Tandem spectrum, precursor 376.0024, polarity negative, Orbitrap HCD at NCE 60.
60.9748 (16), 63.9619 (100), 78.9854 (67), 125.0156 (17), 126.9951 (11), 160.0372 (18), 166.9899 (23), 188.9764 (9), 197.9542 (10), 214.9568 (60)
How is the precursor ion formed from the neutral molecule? [M-H]-. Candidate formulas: C12H8N7O4PS (+0.2 ppm), C15H11ClF3NO3S (-0.9 ppm), C13H5ClF5N5O (-1.6 ppm), C9H6F3N9OS2 (+2.1 ppm); 84 CHNOPSFCl formulas within 5 ppm. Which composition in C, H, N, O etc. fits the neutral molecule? C15H11ClF3NO3S. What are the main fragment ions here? 214.9568 C8H4ClO3S-, 197.9542 C8H3ClO2S-, 160.0372 C7H5F3N-, 78.9854 CH3O2S-, 63.9619 O2S-, 60.9748 CHOS-. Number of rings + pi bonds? 9. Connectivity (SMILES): O=C(CS(=O)(=O)c1ccc(Cl)cc1)Nc1ccc(C(F)(F)F)cc1.
